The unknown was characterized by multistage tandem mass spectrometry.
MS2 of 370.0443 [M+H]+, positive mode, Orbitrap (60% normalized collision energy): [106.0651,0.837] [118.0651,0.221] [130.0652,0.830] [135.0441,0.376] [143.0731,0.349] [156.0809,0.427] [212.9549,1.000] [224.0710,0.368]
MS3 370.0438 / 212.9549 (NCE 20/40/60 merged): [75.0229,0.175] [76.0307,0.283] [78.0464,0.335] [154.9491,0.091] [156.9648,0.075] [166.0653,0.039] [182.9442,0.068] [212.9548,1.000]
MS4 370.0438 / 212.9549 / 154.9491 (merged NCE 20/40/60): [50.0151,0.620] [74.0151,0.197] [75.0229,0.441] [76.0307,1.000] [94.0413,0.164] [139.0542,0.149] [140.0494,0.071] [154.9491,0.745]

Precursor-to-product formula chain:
C19H17BrNO2+, minus C11H11N gives C8H6BrO2+, minus C2H2O2 gives C6H4Br+
{"formula": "C19H16BrNO2", "class": "Quinolines and derivatives / Hydroquinolines", "smiles": "Brc1cc2c(cc1C1Nc3ccccc3C3C=CCC31)OCO2"}
